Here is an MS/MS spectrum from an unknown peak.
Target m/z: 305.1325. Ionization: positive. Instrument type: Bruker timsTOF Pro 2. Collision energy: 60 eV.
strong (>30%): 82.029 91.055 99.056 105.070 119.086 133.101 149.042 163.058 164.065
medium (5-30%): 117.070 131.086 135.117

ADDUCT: [M+H]+
FORMULA: C16H20N2O2S
SMILES: Cc1cc(NC(=O)CSc2c(C)c(C)cc(C)c2C)on1
NAME: N-(3-methyl-1,2-oxazol-5-yl)-2-[(2,3,5,6-tetramethylphenyl)sulfanyl]acetamide
